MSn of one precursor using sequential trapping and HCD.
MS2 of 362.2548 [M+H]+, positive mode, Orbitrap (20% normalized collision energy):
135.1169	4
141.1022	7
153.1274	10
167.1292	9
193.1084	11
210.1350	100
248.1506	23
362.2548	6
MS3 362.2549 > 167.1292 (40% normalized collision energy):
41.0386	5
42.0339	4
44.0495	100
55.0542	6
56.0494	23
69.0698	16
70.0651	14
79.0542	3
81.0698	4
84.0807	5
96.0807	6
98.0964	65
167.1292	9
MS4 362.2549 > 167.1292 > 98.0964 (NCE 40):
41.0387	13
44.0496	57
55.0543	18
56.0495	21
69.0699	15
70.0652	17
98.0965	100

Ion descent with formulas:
C19H32N5O2+ -(C11H17NO2)-> C8H15N4+ -(C2H3N3)-> C6H12N+
Question: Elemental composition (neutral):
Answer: C19H31N5O2
Question: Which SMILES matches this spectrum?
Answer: O=C(NC1CCOC2(CCCCC2)C1)N1CCCC(Cn2ccnn2)C1
